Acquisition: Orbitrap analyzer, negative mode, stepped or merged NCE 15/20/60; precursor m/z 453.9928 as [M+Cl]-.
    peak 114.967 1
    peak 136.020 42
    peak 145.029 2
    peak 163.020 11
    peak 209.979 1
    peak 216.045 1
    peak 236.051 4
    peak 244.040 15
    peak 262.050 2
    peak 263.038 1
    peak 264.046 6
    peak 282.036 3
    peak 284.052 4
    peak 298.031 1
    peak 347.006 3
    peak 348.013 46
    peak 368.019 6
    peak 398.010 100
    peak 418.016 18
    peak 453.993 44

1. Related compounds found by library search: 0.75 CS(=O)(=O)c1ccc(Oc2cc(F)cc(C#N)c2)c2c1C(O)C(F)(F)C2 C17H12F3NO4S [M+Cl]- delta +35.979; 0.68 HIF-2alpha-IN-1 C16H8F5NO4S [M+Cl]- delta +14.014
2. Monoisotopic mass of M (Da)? 419.0251
3. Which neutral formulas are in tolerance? C19H12Cl2FN3O3 (-1.4 ppm), C12H11ClF5N5O2S (-1.9 ppm), C10H18F4NO6PS2 (-3.7 ppm), C17H10F5NO4S (-4.0 ppm); 127 CHNOPSFCl formulas within 5 ppm
4. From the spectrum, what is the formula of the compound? C17H10F5NO4S
5. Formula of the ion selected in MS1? C17H10ClF5NO4S-
6. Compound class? Organic oxygen compounds > Organooxygen compounds > Ethers
7. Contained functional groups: sulfone, alcohol, nitrile, benzene ring, aryl fluoride
8. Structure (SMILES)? N#Cc1cc(F)cc(Oc2ccc(S(=O)(=O)C(F)F)c3c2CC(F)(F)C3O)c1
9. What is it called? (Rac)-PT2399
